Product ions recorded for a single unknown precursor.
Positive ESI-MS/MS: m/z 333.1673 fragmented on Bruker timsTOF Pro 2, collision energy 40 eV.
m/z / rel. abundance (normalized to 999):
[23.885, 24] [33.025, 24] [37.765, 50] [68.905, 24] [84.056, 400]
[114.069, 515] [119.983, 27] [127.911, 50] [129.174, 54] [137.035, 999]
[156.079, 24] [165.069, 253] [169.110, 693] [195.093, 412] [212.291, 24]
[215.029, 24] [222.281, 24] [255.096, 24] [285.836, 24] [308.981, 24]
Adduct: [M+H]+
Formula: C15H20N6O3
Smiles: CCOc1ncccc1NC(=O)N1CCOC(c2nncn2C)C1
Name: N-(2-ethoxypyridin-3-yl)-2-(4-methyl-4H-1,2,4-triazol-3-yl)morpholine-4-carboxamide
